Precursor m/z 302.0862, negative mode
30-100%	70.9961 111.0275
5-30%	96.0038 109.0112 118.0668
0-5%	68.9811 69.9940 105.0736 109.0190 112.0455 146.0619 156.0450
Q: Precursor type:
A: [M-H]-
Q: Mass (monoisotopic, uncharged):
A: 303.0929
Q: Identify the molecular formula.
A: C16H17NO3S
Q: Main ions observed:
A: 111.0275 C6H7S-; 109.0112 C6H5S-; 96.0038 C5H4S-
Q: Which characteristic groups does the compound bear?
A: carboxylic acid; amide; benzene ring; thiophene
Q: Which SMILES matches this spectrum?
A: c1cc(CCC(=O)O)cc(NC(=O)c2sc(C)cc2C)c1
Q: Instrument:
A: Bruker timsTOF Pro 2
Q: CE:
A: 60 eV
Q: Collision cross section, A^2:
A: 173.6
